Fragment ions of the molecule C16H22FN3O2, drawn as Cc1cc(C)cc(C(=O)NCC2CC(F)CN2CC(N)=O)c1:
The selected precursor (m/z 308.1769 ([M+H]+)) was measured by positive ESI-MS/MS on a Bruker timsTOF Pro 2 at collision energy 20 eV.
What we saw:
strong (>30%): 263.1559 [C15H20FN2O+] 308.1775 [C16H23FN3O2+]
medium (5-30%): 133.0658 159.0936 [C7H12FN2O+] 158.1093 [C7H13FN3+]
weak (<5%): 243.1499 94.0661 114.0722 [C6H9FN+] 288.1715 [C16H22N3O2+] 139.0874 234.1292 [C14H17FNO+]
CCS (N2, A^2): 177.5
